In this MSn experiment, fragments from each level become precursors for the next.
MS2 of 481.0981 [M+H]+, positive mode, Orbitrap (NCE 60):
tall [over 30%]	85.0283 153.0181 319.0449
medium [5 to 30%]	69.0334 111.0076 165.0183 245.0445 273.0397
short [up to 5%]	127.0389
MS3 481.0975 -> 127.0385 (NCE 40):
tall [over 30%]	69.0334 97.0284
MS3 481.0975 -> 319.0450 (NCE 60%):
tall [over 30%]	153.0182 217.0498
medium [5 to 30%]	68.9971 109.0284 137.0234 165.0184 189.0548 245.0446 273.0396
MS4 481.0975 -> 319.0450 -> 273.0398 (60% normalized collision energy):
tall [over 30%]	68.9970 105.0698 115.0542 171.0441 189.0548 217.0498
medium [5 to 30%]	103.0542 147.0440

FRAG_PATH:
C21H21O13+ -(C15H14O10)-> C6H7O3+
C21H21O13+ -(C6H10O5)-> C15H11O8+ -(CH2O2)-> C14H9O6+
{"formula": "C21H20O13", "name": "myricetin-3-O-hexoside", "smiles": "O=c1c(OC2OC(CO)C(O)C(O)C2O)c(-c2cc(O)c(O)c(O)c2)oc2cc(O)cc(O)c12"}
